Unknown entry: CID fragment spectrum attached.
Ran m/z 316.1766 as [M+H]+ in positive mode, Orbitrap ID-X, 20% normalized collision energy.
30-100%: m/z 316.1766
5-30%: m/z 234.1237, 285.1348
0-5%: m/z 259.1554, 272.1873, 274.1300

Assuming [M+H]+, subtracting the adduct gives 316.1766 - 1.0073 = 315.1693 Da for the neutral.
At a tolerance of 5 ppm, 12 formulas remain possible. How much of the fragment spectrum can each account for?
C16H21N5O2 -0.6 ppm, 100%
C16H29NOS2 +0.8 ppm, 47%
C8H23ClFN9O -1.6 ppm, 47%
Fragment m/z 234.1237 (C12H16N3O2+) is derivable from C16H21N5O2 only; C16H29NOS2 lacks the atoms for it.
The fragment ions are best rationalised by C16H21N5O2 (delta -0.6 ppm, RDBE 9).
Candidate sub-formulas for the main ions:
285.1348 C15H17N4O2+, loss of CH5N
274.1300 C13H16N5O2+, loss of C3H6
234.1237 C12H16N3O2+, loss of C4H6N2
Assign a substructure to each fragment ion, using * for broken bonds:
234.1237 *C1CC2CCC(C1)N2c1cc(=O)n(C)c(=O)[nH]1
Hence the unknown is Cc1cnn(C2CC3CCC(C2)N3c2cc(=O)n(C)c(=O)[nH]2)c1, corresponding to C16H21N5O2.
